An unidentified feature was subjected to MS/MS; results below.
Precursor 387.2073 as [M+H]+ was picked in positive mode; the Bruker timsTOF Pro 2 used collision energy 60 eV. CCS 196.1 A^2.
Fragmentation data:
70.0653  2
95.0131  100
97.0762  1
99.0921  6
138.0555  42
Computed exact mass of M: 386.1988. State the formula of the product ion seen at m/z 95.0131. C5H3O2+. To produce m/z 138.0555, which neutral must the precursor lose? C10H23N3O2S. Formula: C17H30N4O4S. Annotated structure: C1CN(CCNC(=O)c2ccco2)CCN1S(=O)(=O)N(CCC)CCC.
